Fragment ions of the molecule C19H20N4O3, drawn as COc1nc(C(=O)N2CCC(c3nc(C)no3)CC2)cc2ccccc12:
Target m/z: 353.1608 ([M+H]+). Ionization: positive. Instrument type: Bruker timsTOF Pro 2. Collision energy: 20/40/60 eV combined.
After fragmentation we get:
158.0605 999
143.0370 635
353.1615 451
186.0555 336
115.0419 140
131.0493 22
CCS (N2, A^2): 183.1
